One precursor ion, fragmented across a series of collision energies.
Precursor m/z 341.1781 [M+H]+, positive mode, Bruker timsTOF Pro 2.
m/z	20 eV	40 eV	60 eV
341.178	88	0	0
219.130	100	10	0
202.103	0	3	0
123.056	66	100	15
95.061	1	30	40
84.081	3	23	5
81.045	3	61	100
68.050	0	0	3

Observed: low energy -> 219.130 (C13H16FN2+) base peak; high energy -> 81.045 (C4H5N2+) base peak.
What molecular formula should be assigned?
C19H21FN4O
Which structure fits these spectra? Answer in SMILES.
O=C(CCc1c[nH]cn1)N1CCC(c2c[nH]c3cc(F)ccc23)CC1
Common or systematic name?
1-[4-(6-fluoro-1H-indol-3-yl)piperidin-1-yl]-3-(1H-imidazol-4-yl)propan-1-one
